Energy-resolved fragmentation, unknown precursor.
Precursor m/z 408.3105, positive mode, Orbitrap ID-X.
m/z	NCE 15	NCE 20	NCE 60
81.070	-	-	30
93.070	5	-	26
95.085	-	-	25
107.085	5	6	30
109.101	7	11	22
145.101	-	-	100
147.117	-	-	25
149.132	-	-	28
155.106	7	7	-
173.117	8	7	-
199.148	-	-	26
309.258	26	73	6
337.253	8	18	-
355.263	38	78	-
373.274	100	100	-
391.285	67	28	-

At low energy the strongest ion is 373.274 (C24H37O3+), but at high energy 145.101 (C11H13+) outgrows it.
Question: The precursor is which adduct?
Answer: [M+NH4]+
Question: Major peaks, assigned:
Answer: 391.285 C24H39O4+; 373.274 C24H37O3+; 355.263 C24H35O2+; 337.253 C24H33O+; 309.258 C23H33+; 199.148 C15H19+; 149.132 C11H17+; 147.117 C11H15+
Question: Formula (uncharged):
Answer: C24H38O4
Question: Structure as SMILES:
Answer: C12(C)CCC(O)CC1CCC1C2CC(=O)C2(C)C(C(C)CCC(=O)O)CCC12
Question: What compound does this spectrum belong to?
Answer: 12-Ketolithocholic acid
